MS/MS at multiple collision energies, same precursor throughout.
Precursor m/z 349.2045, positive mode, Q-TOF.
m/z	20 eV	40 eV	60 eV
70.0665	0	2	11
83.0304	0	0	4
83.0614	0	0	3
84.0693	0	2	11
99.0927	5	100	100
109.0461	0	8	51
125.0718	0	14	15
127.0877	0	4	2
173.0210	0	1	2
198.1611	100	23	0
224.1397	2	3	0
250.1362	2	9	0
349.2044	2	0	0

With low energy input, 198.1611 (C10H20N3O+) is the prominent product ion; with high energy input, 99.0927 (C5H11N2+) is.
{"adduct": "[M+H]+", "formula": "C18H25FN4O2", "smiles": "O=C(CN1CCN(C(=O)NCc2ccc(F)cc2)CC1)N1CCCC1", "name": "N-[(4-fluorophenyl)methyl]-4-[2-oxo-2-(pyrrolidin-1-yl)ethyl]piperazine-1-carboxamide"}
